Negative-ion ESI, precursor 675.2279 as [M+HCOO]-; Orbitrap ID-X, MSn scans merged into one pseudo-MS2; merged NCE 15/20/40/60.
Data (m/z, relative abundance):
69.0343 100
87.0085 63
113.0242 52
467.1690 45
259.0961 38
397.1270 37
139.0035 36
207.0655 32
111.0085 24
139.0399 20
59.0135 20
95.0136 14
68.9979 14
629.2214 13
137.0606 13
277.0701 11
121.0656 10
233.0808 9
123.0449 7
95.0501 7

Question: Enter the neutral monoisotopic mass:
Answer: 630.2312
Question: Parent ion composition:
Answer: C33H39O15-
Question: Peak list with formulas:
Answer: 467.1690 C26H27O8-, 397.1270 C22H21O7-, 259.0961 C15H15O4-, 207.0655 C11H11O4-, 139.0035 C6H3O4-, 113.0242 C5H5O3-, 87.0085 C3H3O3-, 69.0343 C4H5O-
Question: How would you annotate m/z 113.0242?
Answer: C5H5O3-
Question: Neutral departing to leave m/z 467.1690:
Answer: C7H12O7
Question: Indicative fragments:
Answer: 113.0242 = hexuronic-acid or hexose ring fragment; 59.0135 = acetate or sugar cross-ring ion
Question: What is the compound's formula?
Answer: C32H38O13
Question: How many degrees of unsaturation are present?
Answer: 14
Question: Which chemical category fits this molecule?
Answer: Lipids and lipid-like molecules > Prenol lipids > Terpene glycosides
Question: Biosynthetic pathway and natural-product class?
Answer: Terpenoids / Monoterpenoids
Question: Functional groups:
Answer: ester, phenol, alcohol, glycoside, benzene ring
Question: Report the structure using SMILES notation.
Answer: CC=C1C(OC2OC(CO)C(O)C(O)C2O)OC=C(C(=O)OCCc2ccc(O)cc2)C1CC(=O)OCCc1ccc(O)cc1
